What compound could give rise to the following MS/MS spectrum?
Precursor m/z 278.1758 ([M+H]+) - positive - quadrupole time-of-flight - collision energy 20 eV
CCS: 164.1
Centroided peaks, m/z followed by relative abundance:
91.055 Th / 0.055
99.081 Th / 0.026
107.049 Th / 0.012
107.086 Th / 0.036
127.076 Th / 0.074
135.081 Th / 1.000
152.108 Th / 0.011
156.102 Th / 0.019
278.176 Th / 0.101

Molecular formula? C16H23NO3
Identify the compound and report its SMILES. CCOc1ccccc1CNC(=O)C1CCCOC1C
Which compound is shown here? N-[(2-ethoxyphenyl)methyl]-2-methyloxane-3-carboxamide
